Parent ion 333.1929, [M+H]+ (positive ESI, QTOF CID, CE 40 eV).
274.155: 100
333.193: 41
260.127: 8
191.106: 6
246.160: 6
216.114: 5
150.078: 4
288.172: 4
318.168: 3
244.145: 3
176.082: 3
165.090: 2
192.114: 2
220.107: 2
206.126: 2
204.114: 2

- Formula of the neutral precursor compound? C17H24N4O3
- Proposed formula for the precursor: C17H25N4O3+
- Anyone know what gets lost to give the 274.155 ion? C2H5NO
- Structure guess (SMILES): COc1c(C)nc(C2CC2)nc1N1CC2COCCC2(C(N)=O)C1
